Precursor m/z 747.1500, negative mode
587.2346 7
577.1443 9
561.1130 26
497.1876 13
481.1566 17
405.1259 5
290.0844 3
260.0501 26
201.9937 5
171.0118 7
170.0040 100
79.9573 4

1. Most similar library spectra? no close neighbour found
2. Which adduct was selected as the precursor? [M-H]-
3. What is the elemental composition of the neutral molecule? C37H36N2O9S3
4. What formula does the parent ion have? C37H35N2O9S3-
5. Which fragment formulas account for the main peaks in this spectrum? 587.2346 C37H35N2O3S-; 290.0844 C15H16NO3S-; 171.0118 C7H7O3S-; 170.0040 C7H6O3S-; 79.9573 O3S-
6. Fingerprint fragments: 79.9573 = SO3 radical anion
7. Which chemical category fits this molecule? Phenylmethylamines
8. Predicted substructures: aniline nitrogen, sulfonic acid, benzene ring
9. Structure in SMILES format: CCN(Cc1cccc(S(=O)(=O)[O-])c1)c1ccc(C(=C2C=CC(=[N+](CC)Cc3cccc(S(=O)(=O)O)c3)C=C2)c2ccccc2S(=O)(=O)O)cc1
10. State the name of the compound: Brillant blue
11. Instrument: Orbitrap ID-X
12. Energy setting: NCE 45%
